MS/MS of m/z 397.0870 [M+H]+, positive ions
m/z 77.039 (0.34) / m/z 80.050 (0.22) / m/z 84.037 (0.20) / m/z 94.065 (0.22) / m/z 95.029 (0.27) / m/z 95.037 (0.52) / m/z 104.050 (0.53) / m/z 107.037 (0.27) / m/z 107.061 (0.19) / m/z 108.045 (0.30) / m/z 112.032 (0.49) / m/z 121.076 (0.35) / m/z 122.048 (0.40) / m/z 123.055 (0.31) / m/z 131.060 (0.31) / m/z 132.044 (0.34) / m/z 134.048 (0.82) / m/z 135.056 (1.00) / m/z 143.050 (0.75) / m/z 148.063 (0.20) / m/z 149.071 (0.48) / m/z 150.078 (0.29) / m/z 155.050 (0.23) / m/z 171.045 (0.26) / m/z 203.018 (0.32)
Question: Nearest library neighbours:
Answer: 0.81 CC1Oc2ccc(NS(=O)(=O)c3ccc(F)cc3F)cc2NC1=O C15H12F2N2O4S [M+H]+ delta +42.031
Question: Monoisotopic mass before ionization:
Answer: 396.0791
Question: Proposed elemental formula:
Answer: C17H17FN2O6S
Question: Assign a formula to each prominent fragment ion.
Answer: 143.050 C7H8FO2+; 135.056 C7H7N2O+; 112.032 C6H5FO+
Question: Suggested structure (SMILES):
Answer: COc1cc(F)c(S(=O)(=O)Nc2ccc3c(c2)NC(=O)C(C)O3)cc1OC
Question: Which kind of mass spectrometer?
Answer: Bruker timsTOF Pro 2
Question: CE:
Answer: 60 eV
Question: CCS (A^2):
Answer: 198.1
